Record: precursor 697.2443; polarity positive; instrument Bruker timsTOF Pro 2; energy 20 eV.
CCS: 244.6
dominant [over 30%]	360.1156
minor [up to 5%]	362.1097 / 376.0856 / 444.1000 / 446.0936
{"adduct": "[2M+Na]+", "neutral_mass": "337.1260", "formula": "C16H20FN3O2S"}
